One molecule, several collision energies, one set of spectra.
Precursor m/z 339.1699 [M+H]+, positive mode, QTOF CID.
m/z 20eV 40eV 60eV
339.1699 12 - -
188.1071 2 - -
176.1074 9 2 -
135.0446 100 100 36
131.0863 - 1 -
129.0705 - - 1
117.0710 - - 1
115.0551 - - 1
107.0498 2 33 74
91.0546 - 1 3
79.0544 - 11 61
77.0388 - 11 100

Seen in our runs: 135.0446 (C8H7O2+) tops the low-energy scan, 77.0388 (C6H5+) tops the high-energy scan.
Q: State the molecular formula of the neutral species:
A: C20H22N2O3
Q: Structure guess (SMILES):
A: c1ccc(C(=O)NCC2CC(=O)N(C)C2c2ccccc2)c(C)c1O
